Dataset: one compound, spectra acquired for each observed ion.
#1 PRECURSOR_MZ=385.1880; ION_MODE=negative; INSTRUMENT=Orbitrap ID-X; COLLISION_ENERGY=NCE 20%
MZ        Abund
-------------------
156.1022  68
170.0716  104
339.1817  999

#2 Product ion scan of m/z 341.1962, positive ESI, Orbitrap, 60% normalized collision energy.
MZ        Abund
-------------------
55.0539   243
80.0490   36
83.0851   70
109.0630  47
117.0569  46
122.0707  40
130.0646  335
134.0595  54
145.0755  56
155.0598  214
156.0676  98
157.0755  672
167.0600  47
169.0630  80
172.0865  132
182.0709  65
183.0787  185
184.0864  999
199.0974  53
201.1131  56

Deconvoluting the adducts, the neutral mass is 340.1898 from 385.1880 as [M+HCOO]-, 340.1889 from 341.1962 as [M+H]+.
Molecular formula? C19H24N4O2
Product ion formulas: from the [M+H]+ precursor, 184.0864 C11H10N3+; 183.0787 C11H9N3+; 157.0755 C10H9N2+; 155.0598 C10H7N2+; 55.0539 C4H7+
Suggested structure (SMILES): O=C(COC1CCCCC1)N1CCc2[nH]cnc2C1c1cccnc1
